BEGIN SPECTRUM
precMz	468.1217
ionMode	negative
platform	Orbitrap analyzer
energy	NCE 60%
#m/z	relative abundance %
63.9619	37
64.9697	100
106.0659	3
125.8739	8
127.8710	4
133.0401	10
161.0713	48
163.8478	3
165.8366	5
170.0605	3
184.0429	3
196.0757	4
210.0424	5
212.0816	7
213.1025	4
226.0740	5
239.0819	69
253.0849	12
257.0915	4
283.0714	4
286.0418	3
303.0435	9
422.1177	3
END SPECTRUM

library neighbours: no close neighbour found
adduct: [M+HCOO]-
neutral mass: 423.1253
formula: C22H21N3O4S
precursor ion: C23H22N3O6S-
smiles: n1cccc2c1N(CC)C(=O)c1cc(S(=O)(=O)NCc3cccc(C)c3)ccc1O2
name: 11-ethyl-N-(3-methylbenzyl)-10-oxo-10,11-dihydropyrido[3,2-b][1,4]benzoxazepine-8-sulfonamide
